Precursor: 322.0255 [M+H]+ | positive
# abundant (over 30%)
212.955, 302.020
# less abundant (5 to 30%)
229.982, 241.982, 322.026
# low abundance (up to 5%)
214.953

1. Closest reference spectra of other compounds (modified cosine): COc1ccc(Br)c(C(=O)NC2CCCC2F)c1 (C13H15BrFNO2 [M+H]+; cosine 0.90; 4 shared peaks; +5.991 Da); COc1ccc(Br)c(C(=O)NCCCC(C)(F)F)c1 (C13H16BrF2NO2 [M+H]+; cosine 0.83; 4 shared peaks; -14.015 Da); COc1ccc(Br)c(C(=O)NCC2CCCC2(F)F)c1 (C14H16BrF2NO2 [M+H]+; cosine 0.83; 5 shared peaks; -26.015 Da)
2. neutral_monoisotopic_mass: 321.0176
3. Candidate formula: C12H14BrF2NO2
4. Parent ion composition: C12H15BrF2NO2+
5. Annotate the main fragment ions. 302.020 C12H14BrFNO2+, 241.982 C9H9BrNO2+, 229.982 C8H9BrNO2+, 212.955 C8H6BrO2+
6. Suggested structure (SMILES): COc1ccc(Br)c(C(=O)NCCC(C)(F)F)c1
7. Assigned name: 2-bromo-N-(3,3-difluorobutyl)-5-methoxybenzamide
8. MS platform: Bruker timsTOF Pro 2
9. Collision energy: 20 eV
10. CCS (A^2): 157.6
